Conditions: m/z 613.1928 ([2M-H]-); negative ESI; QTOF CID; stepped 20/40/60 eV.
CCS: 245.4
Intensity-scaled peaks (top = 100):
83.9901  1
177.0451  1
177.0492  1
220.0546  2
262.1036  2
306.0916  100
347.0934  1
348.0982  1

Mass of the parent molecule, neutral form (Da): 307.0991
Q: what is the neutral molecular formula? C14H17N3O3S
Exercise: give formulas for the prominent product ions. 306.0916 C14H16N3O3S-
Name: 2-{[2,5-dimethyl-1-(1,3-thiazol-2-yl)-1H-pyrrol-3-yl]formamido}-2-methylpropanoic acid
Structural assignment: O=C(NC(C)(C)C(=O)O)c1cc(C)n(-c2nccs2)c1C
